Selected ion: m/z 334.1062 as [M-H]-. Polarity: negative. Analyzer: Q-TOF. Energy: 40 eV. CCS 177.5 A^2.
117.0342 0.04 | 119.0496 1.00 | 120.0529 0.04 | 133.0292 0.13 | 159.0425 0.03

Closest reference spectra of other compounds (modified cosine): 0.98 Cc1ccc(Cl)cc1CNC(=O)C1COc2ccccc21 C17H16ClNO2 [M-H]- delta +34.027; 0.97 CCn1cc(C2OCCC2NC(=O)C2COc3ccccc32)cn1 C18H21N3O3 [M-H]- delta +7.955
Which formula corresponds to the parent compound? C18H16F3NO2
Annotated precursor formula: C18H15F3NO2-
Formula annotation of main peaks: 133.0292 C8H5O2-; 119.0496 C8H7O-; 117.0342 C8H5O-
Identify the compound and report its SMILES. Cc1cc(C(F)(F)F)ccc1CNC(=O)C1COc2ccccc21
